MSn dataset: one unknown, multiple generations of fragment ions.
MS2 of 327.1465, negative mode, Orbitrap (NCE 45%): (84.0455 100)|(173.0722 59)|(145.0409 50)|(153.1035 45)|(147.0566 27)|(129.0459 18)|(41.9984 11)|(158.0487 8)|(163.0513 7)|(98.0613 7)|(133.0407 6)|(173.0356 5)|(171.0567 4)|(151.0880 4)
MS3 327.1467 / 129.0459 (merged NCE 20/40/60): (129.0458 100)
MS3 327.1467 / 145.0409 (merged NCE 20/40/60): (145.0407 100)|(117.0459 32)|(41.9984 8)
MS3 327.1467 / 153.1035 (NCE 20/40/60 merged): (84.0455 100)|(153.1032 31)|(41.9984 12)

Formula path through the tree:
C17H19N4O3-, minus C9H14N2O3 gives C8H5N2-
C17H19N4O3-, minus C9H14N2O2 gives C8H5N2O-
C17H19N4O3-, minus C9H6N2O2 gives C8H13N2O-
{"adduct": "[M-H]-", "formula": "C17H20N4O3", "smiles": "O=C1CC(C(=O)N2CCN(C(=O)C3CC3)CC2)c2cccnc2N1"}
